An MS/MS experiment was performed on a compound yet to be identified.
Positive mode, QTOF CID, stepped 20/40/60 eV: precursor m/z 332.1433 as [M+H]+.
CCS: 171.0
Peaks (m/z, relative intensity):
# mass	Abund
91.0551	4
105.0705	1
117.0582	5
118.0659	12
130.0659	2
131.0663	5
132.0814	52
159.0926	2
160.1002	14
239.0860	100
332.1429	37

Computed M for [M+H]+: 332.1433 - 1.0073 = 331.1360
53 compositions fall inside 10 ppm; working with C17H21N3O2S (+1.7 ppm; RDBE 9).
Assigned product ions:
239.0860 C11H15N2O2S+, loss of C6H7N
160.1002 C10H12N2+, loss of C7H10NO2S
132.0814 C9H10N+, loss of C8H12N2O2S
118.0659 C8H8N+, loss of C9H14N2O2S
117.0582 C8H7N+, loss of C9H15N2O2S
Fragment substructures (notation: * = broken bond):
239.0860 *CN1CCN(S(C)(=O)=O)c2ccccc2C1
160.1002 *CN1CCN(*)c2ccccc2C1
These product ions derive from CS(=O)(=O)N1CCN(CCc2ccccn2)Cc2ccccc21, molecular formula C17H21N3O2S.
